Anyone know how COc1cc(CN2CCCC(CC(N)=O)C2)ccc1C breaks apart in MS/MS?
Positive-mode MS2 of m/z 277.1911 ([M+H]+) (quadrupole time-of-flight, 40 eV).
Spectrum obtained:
Dominant, >30% at m/z 135.081 [C9H11O+].
Intermediate, 5-30% at m/z 77.039 [C6H5+] 79.055 [C6H7+] 91.055 [C7H7+] 103.055 [C8H7+] 105.070 [C8H9+] 120.057 [C8H8O+].
Ion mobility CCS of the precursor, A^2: 170.8
